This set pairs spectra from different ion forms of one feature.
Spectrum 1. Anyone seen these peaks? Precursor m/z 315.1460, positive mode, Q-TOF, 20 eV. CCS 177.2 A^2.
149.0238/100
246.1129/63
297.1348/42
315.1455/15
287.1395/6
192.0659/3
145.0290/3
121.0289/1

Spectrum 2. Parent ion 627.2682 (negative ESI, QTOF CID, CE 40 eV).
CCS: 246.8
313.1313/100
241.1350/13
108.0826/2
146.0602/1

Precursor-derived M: 314.1387 from 315.1460 as [M+H]+, 314.1377 from 627.2682 as [2M-H]-.
1. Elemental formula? C16H18N4O3
2. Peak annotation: from the [2M-H]- precursor, 313.1313 C16H17N4O3-
3. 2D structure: C(=O)(c1ccc(C(=O)O)cc1)N1CCCC(Cn2ccnn2)C1
